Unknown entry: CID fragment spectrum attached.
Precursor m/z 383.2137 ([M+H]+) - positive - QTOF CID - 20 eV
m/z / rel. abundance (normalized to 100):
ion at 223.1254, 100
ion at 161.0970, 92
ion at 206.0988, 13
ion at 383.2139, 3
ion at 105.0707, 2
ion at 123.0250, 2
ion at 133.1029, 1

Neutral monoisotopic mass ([M+H]+): 383.2137 - 1.0073 = 382.2064 Da
Candidates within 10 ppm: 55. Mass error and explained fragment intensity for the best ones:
C16H27FN8S +0.2 ppm, 100%
C20H28F2N2O3 -1.0 ppm, 100%
C23H27FN2O2 +2.0 ppm, 100%
NOTE: C23H27FN2O2 and C16H27FN8S tie on coverage -> reporting C23H27FN2O2 (+2.0 ppm, RDBE 11)
Explained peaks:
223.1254 C12H16FN2O+, loss of C11H12O
206.0988 C12H13FNO+, loss of C11H15NO
Each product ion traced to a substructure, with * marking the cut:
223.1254 *NC1CCN(C(=O)c2ccccc2F)CC1
206.0988 *C1CCN(C(=O)c2ccccc2F)CC1
All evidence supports C23H27FN2O2 with the connectivity Cc1ccc2c(c1)C(NC1CCN(C(=O)c3ccccc3F)CC1)CCCO2.
